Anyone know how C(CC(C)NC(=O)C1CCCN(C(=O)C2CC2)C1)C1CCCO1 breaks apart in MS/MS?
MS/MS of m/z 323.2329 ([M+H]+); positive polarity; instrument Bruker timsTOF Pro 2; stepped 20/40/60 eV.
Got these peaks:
67.055,3 (C5H7+)
69.034,5 (C4H5O+)
71.049,6 (C4H7O+)
84.081,40 (C5H10N+)
109.102,5 (C8H13+)
111.092,2 (C6H11N2+)
112.076,27 (C6H10NO+)
127.112,14 (C8H15O+)
144.139,5 (C8H18NO+)
152.108,14 (C9H14NO+)
179.118,7 (C10H15N2O+)
180.103,19 (C10H14NO2+)
255.207,9 (C14H27N2O2+)
323.234,100 (C18H31N2O3+)
CCS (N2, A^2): 177.5
